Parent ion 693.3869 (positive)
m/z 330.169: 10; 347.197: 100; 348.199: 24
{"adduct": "[2M+H]+", "neutral_mass": "346.1893", "formula": "C19H26N2O4", "fragments": "347.197 C19H27N2O4+, 330.169 C19H24NO4+", "smiles": "CCOc1ccc(C(=O)NC2C3CCC(C3)C2C(N)=O)cc1OCC", "instrument": "Bruker timsTOF Pro 2", "collision_energy": "20 eV", "ccs": "263.0"}
